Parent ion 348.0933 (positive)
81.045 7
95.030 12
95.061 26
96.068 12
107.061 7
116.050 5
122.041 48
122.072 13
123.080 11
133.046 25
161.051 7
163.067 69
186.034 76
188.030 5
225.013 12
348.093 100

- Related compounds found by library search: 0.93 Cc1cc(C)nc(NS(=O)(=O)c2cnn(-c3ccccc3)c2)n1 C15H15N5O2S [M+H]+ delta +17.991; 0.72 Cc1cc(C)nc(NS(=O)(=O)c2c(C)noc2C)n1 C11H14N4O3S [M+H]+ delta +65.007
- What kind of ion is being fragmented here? [M+H]+
- Exact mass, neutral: 347.0852
- Which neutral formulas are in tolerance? C12H21ClF2NO4P (-1.3 ppm), C15H14FN5O2S (+2.3 ppm), C10H15ClFN9S (+4.8 ppm), C12H20F3NO3S2 (+6.8 ppm), C11H18Cl2F3N5 (-9.0 ppm); 84 CHNOPSFCl formulas within 10 ppm
- Predicted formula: C15H14FN5O2S
- Calculated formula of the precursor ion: C15H15FN5O2S+
- Annotate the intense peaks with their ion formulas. 225.013 C9H6FN2O2S+, 163.067 C9H8FN2+, 161.051 C9H6FN2+, 95.030 C6H4F+
- Structure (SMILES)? Cc1cc(C)nc(NS(=O)(=O)c2cnn(-c3ccccc3F)c2)n1
- Annotated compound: N-(4,6-dimethylpyrimidin-2-yl)-1-(2-fluorophenyl)-1H-pyrazole-4-sulfonamide
- MS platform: Bruker timsTOF Pro 2
- Collision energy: 20/40/60 eV combined
- CCS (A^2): 180.6
